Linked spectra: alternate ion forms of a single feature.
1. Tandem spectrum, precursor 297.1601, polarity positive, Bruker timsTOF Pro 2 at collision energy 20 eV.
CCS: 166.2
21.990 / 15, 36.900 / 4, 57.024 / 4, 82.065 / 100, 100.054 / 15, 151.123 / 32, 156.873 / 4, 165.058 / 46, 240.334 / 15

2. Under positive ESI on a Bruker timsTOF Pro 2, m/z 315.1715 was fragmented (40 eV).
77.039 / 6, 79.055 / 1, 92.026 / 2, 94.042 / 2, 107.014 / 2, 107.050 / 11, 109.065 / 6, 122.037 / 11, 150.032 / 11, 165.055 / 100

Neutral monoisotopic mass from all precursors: 314.1634 from 297.1601 as [M+H-H2O]+, 314.1642 from 315.1715 as [M+H]+.
{"formula": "C18H22N2O3", "fragments": "from the [M+H]+ precursor, 165.055 C9H9O3+, 122.037 C7H6O2+, 109.065 C7H9O+, 107.050 C7H7O+, 77.039 C6H5+", "smiles": "COc1ccc(OC)c(C(=O)N2CCC(n3cccc3)CC2)c1"}
